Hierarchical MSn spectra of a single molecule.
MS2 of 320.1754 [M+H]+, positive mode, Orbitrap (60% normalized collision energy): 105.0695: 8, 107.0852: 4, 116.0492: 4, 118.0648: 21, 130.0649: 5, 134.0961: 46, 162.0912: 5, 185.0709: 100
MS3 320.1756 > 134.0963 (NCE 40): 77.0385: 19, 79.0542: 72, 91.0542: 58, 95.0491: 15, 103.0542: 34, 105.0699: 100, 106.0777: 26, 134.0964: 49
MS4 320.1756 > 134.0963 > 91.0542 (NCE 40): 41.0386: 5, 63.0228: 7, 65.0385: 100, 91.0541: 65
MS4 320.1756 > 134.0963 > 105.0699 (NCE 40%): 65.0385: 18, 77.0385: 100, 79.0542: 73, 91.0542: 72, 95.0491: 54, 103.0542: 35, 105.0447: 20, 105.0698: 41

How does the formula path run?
C20H22N3O+ -(C11H10N2O)-> C9H12N+ -(C2H5N)-> C7H7+
C20H22N3O+ -(C11H10N2O)-> C9H12N+ -(CH3N)-> C8H9+
{"formula": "C20H21N3O", "name": "N-(2,4-dimethylphenyl)-N,5-dimethyl-1-phenyl-1H-pyrazole-4-carboxamide", "smiles": "c1ccccc1-n1ncc(C(=O)N(C)c2ccc(C)cc2C)c1C"}
